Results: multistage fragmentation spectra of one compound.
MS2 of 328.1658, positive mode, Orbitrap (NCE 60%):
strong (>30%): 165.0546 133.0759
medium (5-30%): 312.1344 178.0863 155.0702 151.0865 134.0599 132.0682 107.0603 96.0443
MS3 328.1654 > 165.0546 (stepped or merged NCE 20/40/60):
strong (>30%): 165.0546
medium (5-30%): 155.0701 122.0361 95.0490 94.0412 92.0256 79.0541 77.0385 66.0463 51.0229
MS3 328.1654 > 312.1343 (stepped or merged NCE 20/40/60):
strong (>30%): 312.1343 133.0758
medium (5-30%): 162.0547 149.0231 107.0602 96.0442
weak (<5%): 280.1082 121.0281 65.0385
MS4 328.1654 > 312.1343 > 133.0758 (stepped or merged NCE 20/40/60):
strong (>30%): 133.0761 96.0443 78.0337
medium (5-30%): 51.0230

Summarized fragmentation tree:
C18H22N3O3+ -(C9H13N3)-> C9H9O3+
C18H22N3O3+ -(CH4)-> C17H18N3O3+ -(C9H9NO3)-> C8H9N2+
- Fragmented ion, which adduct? [M+H]+
- What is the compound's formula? C18H21N3O3
- Assigned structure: COc1ccc(C(=O)N(C)C2CN(c3ccccn3)C2)cc1OC
